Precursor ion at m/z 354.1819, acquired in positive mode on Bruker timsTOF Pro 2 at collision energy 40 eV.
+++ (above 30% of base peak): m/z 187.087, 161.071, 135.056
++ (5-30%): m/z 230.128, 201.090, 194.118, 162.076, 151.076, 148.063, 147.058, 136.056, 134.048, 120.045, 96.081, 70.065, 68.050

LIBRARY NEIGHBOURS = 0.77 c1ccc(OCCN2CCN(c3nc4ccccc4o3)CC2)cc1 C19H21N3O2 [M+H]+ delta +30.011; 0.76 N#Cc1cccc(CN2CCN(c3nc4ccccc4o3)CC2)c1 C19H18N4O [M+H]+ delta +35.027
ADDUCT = [M+H]+
CANDIDATE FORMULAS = C20H23N3O3 (+1.9 ppm), C14H25F2N3O5 (-4.5 ppm), C14H24N7O2P (+4.9 ppm); 46 CHNOPSFCl formulas within 10 ppm
FORMULA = C20H23N3O3
SMILES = c1ccc2nc(N3CCN(CCOc4ccc(OC)cc4)CC3)oc2c1
NAME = 2-{4-[2-(4-methoxyphenoxy)ethyl]piperazin-1-yl}-1,3-benzoxazole
